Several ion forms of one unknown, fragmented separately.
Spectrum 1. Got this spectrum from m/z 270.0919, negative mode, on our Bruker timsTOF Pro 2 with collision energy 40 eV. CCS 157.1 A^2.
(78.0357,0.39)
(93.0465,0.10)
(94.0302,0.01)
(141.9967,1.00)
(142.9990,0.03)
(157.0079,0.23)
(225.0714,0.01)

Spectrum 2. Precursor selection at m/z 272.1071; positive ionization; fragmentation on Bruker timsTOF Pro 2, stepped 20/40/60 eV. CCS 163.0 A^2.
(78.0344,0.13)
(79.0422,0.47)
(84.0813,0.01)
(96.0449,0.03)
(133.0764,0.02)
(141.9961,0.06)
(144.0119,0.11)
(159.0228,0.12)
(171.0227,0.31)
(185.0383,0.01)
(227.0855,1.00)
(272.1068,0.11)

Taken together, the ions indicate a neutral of 271.0992 from 270.0919 as [M-H]-; 271.0998 from 272.1071 as [M+H]+.
{"formula": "C11H17N3O3S", "fragments": "from the [M-H]- precursor, 157.0079 C5H5N2O2S-, 141.9967 C5H4NO2S-, 93.0465 C5H5N2-, 78.0357 C5H4N-", "smiles": "CCC(C)C(NS(=O)(=O)c1cccnc1)C(N)=O"}
